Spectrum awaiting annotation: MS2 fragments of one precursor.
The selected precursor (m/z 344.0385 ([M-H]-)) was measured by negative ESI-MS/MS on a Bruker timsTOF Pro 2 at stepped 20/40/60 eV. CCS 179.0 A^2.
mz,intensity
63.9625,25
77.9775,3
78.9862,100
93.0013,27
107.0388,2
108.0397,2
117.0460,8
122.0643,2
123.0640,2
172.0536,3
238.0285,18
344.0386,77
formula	C12H15N3O5S2
smiles	CS(=O)(=O)CCNC(=O)c1nc(S(C)(=O)=O)n2ccccc12
